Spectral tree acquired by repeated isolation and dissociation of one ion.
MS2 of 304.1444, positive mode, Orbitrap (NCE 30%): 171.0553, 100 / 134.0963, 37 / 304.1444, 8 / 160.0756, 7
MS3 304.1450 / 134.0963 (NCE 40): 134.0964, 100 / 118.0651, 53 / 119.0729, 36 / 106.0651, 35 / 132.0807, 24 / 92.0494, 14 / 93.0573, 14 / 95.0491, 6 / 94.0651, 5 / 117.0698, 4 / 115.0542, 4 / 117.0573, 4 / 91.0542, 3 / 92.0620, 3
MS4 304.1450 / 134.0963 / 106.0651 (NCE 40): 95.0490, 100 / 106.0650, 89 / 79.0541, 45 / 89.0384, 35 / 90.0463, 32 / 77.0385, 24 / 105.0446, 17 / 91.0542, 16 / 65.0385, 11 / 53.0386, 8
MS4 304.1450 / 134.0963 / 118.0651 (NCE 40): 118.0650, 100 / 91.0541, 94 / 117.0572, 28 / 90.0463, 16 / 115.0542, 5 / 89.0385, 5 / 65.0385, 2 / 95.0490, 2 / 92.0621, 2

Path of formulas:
C19H18N3O+, minus C10H6N2O gives C9H12N+, minus C2H4 gives C7H8N+
C19H18N3O+, minus C10H6N2O gives C9H12N+, minus CH4 gives C8H8N+
{"adduct": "[M+H]+", "formula": "C19H17N3O", "smiles": "CC1CN(C(=O)c2cn[nH]c2-c2ccccc2)c2ccccc21", "name": "3-methyl-1-(3-phenyl-1H-pyrazole-4-carbonyl)-2,3-dihydro-1H-indole"}
